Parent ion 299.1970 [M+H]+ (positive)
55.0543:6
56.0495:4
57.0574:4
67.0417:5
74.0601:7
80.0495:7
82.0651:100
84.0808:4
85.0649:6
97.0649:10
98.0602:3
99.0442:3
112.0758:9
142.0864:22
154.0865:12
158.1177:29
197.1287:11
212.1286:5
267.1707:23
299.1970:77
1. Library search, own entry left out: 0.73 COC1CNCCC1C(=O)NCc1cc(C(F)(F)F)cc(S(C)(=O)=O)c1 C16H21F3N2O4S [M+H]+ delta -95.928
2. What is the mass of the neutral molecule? 298.1893
3. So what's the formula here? C15H26N2O4
4. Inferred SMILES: CON1CCC(C(=O)N2CCOC(C3CCCO3)C2)CC1
5. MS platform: Orbitrap ID-X
6. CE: NCE 20/30/60 merged
